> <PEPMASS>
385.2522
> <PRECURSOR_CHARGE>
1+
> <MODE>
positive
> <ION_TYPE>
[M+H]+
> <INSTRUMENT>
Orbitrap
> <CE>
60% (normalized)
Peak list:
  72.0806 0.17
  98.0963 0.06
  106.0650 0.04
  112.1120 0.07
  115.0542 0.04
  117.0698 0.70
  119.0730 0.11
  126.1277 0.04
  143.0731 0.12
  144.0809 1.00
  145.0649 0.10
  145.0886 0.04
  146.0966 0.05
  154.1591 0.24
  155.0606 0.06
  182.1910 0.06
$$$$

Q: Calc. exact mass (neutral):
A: 384.2447
Q: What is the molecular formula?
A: C20H36N2O3S
Q: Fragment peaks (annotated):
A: 154.1591 C10H20N+, 144.0809 C10H10N+, 117.0698 C9H9+
Q: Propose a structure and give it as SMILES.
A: CCCCCCCN(CC)CCCC(O)c1ccc(NS(C)(=O)=O)cc1
Q: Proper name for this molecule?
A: Ibutilide
